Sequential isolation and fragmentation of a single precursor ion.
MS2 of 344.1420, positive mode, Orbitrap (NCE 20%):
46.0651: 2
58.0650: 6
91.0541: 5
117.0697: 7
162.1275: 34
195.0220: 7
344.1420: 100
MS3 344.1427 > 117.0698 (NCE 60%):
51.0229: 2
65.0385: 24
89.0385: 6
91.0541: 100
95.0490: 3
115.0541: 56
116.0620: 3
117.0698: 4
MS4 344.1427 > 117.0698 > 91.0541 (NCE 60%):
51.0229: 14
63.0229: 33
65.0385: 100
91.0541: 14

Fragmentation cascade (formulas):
C18H22N3O2S+ -(C9H13N3O2S)-> C9H9+ -(C2H2)-> C7H7+
{"adduct": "[M+H]+", "formula": "C18H21N3O2S", "smiles": "CN(C)CC(Cc1ccccc1)NS(=O)(=O)c1ccc(C#N)cc1"}
